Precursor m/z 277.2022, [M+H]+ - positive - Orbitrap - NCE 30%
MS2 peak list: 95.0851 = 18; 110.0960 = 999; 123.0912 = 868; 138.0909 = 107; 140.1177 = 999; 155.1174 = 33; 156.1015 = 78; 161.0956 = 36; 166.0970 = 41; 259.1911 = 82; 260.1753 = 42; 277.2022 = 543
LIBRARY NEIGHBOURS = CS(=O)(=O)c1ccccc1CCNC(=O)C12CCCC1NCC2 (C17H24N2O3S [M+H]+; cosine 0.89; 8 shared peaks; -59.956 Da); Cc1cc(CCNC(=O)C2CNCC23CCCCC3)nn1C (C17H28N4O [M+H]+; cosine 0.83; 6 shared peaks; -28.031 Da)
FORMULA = C15H24N4O
GROUPS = amide; secondary amine; pyrrolidine; pyrazole
SMILES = C1CC2(C(=O)NCCc3cc(C)n(C)n3)CCCC2N1
